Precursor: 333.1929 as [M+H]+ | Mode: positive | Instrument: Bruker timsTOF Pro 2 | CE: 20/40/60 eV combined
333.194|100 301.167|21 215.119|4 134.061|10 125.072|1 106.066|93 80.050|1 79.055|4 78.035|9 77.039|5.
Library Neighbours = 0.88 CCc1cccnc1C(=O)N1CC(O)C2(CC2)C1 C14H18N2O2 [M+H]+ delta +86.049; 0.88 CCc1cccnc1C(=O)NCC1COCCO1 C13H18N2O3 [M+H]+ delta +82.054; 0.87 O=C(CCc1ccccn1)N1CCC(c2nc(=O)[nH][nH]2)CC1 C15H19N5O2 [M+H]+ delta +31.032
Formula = C17H24N4O3
Fragments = 301.167 C16H21N4O2+; 134.061 C8H8NO+; 106.066 C7H8N+; 78.035 C5H4N+; 77.039 C6H5+
Neutral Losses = CH4O (methanol) to 301.167
Groups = amide; methoxy; urea; pyridine; piperidine
Smiles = CCc1cccnc1C(=O)N1CCC2C(C1)NC(=O)N2CCOC
